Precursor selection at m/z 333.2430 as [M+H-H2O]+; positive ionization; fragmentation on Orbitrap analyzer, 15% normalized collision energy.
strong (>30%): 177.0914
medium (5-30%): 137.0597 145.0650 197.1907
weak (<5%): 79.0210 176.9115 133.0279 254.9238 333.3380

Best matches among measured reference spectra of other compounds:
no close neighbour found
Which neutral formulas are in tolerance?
C21H34O4 (+1.7 ppm), C22H30N4 (-2.2 ppm), C19H36F2OS (+2.3 ppm), C19H39FS2 (-4.1 ppm), C16H35ClN4O2 (+4.1 ppm); 9 CHNOPSFCl formulas within 5 ppm
Anyone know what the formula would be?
C21H34O4
Fragment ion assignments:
197.1907 C13H25O+; 177.0914 C11H13O2+; 145.0650 C10H9O+; 137.0597 C8H9O2+; 133.0279 C8H5O2+
Assign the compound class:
Benzenoids > Phenols > Methoxyphenols
Pathway/superclass/class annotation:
Polyketides; Aromatic polyketides
Exam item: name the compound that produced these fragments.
10-Gingerol
Please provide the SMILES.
CCCCCCCCCC(O)CC(=O)CCc1ccc(O)c(OC)c1
Producing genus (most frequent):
Zingiber
